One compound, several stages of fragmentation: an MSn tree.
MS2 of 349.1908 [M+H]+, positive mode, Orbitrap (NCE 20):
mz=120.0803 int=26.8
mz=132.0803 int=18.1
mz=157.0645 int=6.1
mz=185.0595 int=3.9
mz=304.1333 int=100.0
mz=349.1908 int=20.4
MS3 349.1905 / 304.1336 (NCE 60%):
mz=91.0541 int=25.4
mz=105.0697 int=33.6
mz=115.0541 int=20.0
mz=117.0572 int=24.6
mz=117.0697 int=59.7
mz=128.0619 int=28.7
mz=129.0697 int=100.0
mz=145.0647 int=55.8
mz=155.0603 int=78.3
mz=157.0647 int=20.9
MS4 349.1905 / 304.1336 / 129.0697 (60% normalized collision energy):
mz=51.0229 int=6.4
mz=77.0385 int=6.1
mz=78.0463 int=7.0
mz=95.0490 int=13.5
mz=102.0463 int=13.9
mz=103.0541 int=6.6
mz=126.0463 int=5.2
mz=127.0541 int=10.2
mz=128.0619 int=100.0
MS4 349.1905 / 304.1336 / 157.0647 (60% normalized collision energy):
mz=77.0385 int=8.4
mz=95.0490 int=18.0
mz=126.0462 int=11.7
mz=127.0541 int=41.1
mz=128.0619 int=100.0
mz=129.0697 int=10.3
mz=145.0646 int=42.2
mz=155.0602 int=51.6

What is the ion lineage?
C22H25N2O2+, minus C2H7N gives C20H18NO2+, minus C10H9NO2 gives C10H9+
C22H25N2O2+, minus C2H7N gives C20H18NO2+, minus C9H9NO gives C11H9O+
1. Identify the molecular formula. C22H24N2O2
2. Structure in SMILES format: CN(C)C(CNC(=O)COc1ccc2ccccc2c1)c1ccccc1
